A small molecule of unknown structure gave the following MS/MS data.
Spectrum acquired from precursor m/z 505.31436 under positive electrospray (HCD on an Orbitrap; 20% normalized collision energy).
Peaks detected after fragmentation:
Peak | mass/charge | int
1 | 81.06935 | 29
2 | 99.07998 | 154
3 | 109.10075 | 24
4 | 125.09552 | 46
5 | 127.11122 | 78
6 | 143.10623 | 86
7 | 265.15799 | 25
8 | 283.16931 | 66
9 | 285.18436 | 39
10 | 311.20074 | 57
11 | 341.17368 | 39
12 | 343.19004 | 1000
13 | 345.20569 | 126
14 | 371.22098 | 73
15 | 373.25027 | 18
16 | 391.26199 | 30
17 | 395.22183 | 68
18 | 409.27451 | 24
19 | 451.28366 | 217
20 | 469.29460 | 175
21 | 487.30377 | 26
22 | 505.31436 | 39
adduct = [M+H-H2O]+
neutral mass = 522.3193
precursor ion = C29H45O7+
fragments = 469.29460 C29H41O5+; 451.28366 C29H39O4+; 343.19004 C21H27O4+
neutral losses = H4O2 (two waters) to 469.29460
formula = C29H46O8
rdbe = 7
class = Lipids and lipid-like molecules / Steroids and steroid derivatives
np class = Terpenoids > Steroids
groups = ester; ketone; alcohol; steroid-type tetracycle
smiles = CC(=O)OC1CC2(C)C(CC1O)C(=O)C=C1C2CCC2(C)C(C(C)(O)C(O)CCC(C)(C)O)CCC12O
name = 2-O-Acetyl-20-hydroxyecdysone
